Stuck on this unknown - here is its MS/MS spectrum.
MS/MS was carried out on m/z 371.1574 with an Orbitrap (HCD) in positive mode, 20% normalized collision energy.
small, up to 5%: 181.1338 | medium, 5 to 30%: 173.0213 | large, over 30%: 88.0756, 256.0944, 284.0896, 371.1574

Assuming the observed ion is [M+H]+, M is 371.1574 - 1.0073 = 370.1501 Da.
formula_candidates=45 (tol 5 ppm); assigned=C18H21F3N2O3; error=-0.8 ppm; rdbe=8
What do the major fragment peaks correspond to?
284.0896 C14H13F3NO2+, loss of morpholine (C4H9NO)
256.0944 C13H13F3NO+, loss of C5H9NO2
181.1338 C10H17N2O+, loss of C8H5F3O2
173.0213 C8H4F3O+, loss of C10H18N2O2
88.0756 C4H10NO+, loss of C14H12F3NO2
Fragment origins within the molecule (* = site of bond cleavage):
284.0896 *C(=O)C1CCN(C(=O)c2cccc(C(F)(F)F)c2)CC1
256.0944 *C1CCN(C(=O)c2cccc(C(F)(F)F)c2)CC1
173.0213 *C(=O)c1cccc(C(F)(F)F)c1
88.0756 *N1CCOCC1
Our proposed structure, O=C(c1cccc(C(F)(F)F)c1)N1CCC(C(=O)N2CCOCC2)CC1, matches the formula C18H21F3N2O3.
